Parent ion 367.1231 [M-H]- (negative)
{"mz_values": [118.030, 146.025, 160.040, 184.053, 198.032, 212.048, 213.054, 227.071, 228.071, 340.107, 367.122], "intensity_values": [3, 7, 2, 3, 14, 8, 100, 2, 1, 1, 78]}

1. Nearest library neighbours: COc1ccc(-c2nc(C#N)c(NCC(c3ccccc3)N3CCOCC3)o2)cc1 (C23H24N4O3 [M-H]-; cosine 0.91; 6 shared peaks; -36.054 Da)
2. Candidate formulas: C19H20N4O2S (-0.9 ppm), C19H17F5N2 (-2.2 ppm), C12H22F5N2O3P (+4.2 ppm), C19H25FO2S2 (+6.5 ppm); 102 CHNOPSFCl formulas within 10 ppm
3. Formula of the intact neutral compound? C19H20N4O2S
4. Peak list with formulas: 213.054 C11H7N3O2-, 212.048 C11H6N3O2-, 198.032 C10H4N3O2-
5. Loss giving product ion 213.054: C8H12NS
6. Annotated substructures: methoxy, tertiary amine, nitrile, benzene ring, thiophene
7. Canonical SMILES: COc1ccc(-c2nc(C#N)c(NCC(c3cccs3)N(C)C)o2)cc1
8. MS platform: Bruker timsTOF Pro 2
9. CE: stepped 20/40/60 eV
10. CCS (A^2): 197.5
